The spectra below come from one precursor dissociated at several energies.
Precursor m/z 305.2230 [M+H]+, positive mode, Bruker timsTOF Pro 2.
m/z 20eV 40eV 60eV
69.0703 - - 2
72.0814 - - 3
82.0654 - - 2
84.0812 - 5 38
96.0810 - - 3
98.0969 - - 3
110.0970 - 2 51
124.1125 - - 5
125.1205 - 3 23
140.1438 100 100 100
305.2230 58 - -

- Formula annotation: C18H28N2O2
- Translate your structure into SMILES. CC(C)C(C(=O)NCc1cccc(CO)c1)N1CCCCC1
